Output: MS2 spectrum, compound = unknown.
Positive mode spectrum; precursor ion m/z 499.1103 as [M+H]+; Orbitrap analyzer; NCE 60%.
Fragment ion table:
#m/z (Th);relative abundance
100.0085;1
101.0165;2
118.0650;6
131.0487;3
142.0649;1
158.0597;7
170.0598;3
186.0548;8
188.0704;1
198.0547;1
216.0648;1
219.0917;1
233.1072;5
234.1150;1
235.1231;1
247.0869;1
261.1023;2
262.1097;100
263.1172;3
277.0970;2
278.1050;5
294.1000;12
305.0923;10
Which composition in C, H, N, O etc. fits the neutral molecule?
C23H22N4O5S2
What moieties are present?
ester, lactam, aniline nitrogen, sulfonamide, benzene ring, thiazole
Q: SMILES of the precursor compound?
CCOC(=O)C1(C)C=C(Nc2ccc(S(=O)(=O)Nc3nccs3)cc2)C(=O)N1c1ccccc1
